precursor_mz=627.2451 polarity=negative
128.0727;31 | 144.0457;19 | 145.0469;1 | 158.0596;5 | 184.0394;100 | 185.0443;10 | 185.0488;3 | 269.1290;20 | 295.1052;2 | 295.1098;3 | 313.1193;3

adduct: [2M-H]-
formula: C17H18N2O4
groups: carboxylic acid; amide; benzene ring; pyridine; piperidine
name: (2R)-1-[2-(4-oxo-1,4-dihydroquinolin-1-yl)acetyl]piperidine-2-carboxylic acid
smiles: O=C(O)C1CCCCN1C(=O)Cn1ccc(=O)c2ccccc21
instrument: Bruker timsTOF Pro 2
collision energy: 60 eV
ccs: 247.8
